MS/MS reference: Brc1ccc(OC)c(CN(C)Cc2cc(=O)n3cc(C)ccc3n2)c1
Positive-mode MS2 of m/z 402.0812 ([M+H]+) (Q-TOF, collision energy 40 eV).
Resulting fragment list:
```text
90.0469: 7;
91.0548: 11;
92.0625: 25;
120.0577: 15;
146.0845: 5;
168.9656: 72;
170.9806: 12;
198.9761: 100;
216.1140: 6;
311.0182: 6;
343.0444: 8
```
CCS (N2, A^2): 185.9
